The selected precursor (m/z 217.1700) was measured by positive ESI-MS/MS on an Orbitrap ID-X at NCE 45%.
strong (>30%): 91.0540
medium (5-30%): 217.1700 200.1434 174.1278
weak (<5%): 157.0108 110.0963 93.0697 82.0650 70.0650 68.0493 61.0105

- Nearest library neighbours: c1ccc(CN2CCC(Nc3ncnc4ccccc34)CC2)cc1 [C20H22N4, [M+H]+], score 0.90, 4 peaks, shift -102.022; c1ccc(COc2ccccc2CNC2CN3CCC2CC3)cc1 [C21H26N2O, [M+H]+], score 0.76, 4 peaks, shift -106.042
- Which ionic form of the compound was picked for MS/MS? [M+H]+
- Neutral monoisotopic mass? 216.1626
- Which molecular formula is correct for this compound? C14H20N2
- Write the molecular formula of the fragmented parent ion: C14H21N2+
- What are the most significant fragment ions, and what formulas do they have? 200.1434 C14H18N+, 174.1278 C12H16N+, 91.0540 C7H7+
- Compound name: 8-benzyl-8-azabicyclo[3.2.1]octan-3-amine
- Proposed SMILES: NC1CC2CCC(C1)N2Cc1ccccc1
